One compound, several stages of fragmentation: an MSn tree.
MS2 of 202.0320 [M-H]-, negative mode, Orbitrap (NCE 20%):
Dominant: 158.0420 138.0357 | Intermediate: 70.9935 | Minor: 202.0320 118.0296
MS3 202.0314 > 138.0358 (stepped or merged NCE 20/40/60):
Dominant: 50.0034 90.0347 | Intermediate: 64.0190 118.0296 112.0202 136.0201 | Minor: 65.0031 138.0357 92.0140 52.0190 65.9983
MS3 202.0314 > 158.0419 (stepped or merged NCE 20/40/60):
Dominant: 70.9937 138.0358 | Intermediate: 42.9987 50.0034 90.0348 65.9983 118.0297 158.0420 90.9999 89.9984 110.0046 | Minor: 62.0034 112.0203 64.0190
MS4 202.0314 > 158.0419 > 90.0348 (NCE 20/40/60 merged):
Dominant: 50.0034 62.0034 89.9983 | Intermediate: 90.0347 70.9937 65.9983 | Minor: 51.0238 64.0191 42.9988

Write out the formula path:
C8H6F2NO3- -(CHFO2)-> C7H5FNO-
C8H6F2NO3- -(CO2)-> C7H6F2NO- -(CH2F2O)-> C6H4N-
{"formula": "C8H7F2NO3", "smiles": "O=C(O)c1oc(C2CC2)nc1C(F)F"}
